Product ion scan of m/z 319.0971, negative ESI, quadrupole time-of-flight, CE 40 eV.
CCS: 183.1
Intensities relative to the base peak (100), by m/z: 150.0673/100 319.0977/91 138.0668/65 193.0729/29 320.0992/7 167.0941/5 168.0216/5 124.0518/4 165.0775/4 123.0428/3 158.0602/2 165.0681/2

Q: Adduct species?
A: [M-H]-
Q: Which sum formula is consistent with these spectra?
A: C15H17ClN4O2
Q: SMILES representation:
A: Cc1ccc(C(=O)N2CCC(c3nc(=O)[nH][nH]3)CC2)c(Cl)c1
